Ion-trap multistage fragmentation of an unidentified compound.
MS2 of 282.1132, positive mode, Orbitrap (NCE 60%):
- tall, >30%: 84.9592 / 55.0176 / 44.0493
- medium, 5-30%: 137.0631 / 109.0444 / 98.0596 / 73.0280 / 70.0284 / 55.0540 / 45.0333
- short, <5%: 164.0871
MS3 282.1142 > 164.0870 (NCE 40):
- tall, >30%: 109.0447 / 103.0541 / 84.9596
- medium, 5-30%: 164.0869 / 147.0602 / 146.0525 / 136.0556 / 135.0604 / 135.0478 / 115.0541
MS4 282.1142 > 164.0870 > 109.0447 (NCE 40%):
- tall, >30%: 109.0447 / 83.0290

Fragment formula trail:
C14H17FNO4+ -(C4H6O4)-> C10H11FN+ -(C3H5N)-> C7H6F+
1. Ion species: [M+H]+
2. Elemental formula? C14H16FNO4
3. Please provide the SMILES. O=C(O)CCC(=O)N1CCOC(c2ccc(F)cc2)C1
